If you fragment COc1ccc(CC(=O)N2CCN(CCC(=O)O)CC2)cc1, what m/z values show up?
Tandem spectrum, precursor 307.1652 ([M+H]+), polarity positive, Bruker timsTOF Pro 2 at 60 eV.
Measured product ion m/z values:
Minor (up to 5%): 84.068 [C4H8N2+] | Moderate (5 to 30%): 99.092 [C5H11N2+] 77.039 [C6H5+] 91.055 [C7H7+] 78.046 [C6H6+] 70.065 [C4H8N+] 106.042 [C7H6O+] | Major (over 30%): 121.065 [C8H9O+]
